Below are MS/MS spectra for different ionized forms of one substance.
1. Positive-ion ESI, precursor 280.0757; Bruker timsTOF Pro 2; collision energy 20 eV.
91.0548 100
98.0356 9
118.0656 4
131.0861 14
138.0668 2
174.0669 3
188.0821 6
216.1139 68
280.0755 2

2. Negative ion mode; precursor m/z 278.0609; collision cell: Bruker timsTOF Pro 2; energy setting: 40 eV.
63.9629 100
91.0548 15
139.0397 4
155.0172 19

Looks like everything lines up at 279.0684 from 280.0757 as [M+H]+, 279.0682 from 278.0609 as [M-H]- neutral.
{"formula": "C12H13N3O3S", "fragments": "from the [M-H]- precursor, 155.0172 C7H7O2S-; 91.0548 C7H7-; 63.9629 O2S-", "smiles": "C=CCn1c(S(=O)(=O)Cc2ccccc2)n[nH]c1=O"}
